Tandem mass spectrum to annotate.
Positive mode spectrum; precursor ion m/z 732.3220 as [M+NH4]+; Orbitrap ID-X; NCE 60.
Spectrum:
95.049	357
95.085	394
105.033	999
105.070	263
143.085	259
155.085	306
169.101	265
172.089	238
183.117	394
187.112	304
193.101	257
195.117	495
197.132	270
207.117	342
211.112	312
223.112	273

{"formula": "C37H46O14", "groups": "ester; ketone; alcohol; benzene ring", "smiles": "CC(=O)OCC(=O)OC1C2C(OC(=O)c3ccccc3)C(C)CC2(O)C(OC(C)=O)C2(C)C3CC(C)(C)C(=O)C3CC1(OC(C)=O)C2OC(C)=O", "main_genus": "Euphorbia"}
